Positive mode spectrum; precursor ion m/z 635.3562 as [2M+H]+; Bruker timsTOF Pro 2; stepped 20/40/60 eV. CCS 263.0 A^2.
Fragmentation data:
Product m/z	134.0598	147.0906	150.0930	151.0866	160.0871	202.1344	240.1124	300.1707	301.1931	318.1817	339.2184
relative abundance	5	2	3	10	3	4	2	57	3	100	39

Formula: C17H23N3O3
Fragments: 318.1817 C17H24N3O3+, 300.1707 C17H22N3O2+, 202.1344 C12H16N3+, 160.0871 C9H10N3+, 151.0866 C8H11N2O+, 150.0930 C9H12NO+, 134.0598 C8H8NO+
Groups: amide, lactam, pyridine
Smiles: CCc1cccc(C(=O)NC2CCC(=O)NC2C2CCCO2)n1
